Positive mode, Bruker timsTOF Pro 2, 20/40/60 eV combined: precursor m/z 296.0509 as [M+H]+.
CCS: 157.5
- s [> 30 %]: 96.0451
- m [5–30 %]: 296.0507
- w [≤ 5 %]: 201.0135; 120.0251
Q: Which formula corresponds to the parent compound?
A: C12H10FN3O3S
Q: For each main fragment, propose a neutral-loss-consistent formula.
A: 201.0135 C7H6FN2O2S+
Q: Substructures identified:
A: nitrile; sulfonamide; benzene ring; aryl fluoride
Q: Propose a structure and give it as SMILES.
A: Cc1cnc(CNS(=O)(=O)c2cccc(F)c2C#N)o1
Q: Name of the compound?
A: 2-cyano-3-fluoro-N-[(5-methyl-1,3-oxazol-2-yl)methyl]benzene-1-sulfonamide
